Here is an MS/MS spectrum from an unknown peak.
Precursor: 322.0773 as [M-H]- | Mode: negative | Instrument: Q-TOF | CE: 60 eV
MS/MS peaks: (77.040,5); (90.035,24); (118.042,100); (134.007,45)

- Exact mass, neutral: 323.0841
- Precursor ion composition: C16H12N5OS-
- Major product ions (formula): 134.007 C7H4NS-, 118.042 C6H4N3-
- Assign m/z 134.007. C7H4NS-
- The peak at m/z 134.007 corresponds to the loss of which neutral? C9H8N4O
- Write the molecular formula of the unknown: C16H13N5OS
- Rings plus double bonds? 13
- Does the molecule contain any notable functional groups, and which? amide; benzene ring; thiazole
- SMILES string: O=C(Cn1nnc2ccccc21)NCc1nc2ccccc2s1
